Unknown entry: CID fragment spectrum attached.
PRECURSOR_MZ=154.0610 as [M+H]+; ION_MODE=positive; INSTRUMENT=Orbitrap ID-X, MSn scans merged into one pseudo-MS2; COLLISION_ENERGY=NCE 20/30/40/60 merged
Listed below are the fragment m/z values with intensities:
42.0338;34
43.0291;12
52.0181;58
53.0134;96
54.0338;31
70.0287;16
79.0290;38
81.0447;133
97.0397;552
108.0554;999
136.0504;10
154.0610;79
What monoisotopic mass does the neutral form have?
153.0538
Precursor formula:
C6H8N3O2+
Peak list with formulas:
108.0554 C5H6N3+; 81.0447 C4H5N2+; 79.0290 C4H3N2+
Annotation, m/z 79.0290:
C4H3N2+
Losses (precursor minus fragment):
CH2O2 (formic acid (or H2O + CO)) to 108.0554; C2H5NO2 (glycine) to 79.0290
Empirical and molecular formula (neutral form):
C6H7N3O2
From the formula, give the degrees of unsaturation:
5
Which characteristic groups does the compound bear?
carboxylic acid, pyrimidine
SMILES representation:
O=C(O)CNc1ncccn1
